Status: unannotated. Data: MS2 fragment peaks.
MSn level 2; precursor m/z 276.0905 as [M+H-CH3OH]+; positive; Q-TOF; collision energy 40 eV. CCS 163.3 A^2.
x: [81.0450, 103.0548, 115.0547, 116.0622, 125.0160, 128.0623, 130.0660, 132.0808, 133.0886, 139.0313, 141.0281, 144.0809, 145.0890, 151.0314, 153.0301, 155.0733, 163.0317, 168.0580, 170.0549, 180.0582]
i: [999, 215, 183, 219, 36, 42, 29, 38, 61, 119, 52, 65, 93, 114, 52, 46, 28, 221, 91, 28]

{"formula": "C15H18ClN3O2", "smiles": "COC(c1ccc(Cl)cc1)C(C)NC(=O)Cn1cccn1"}
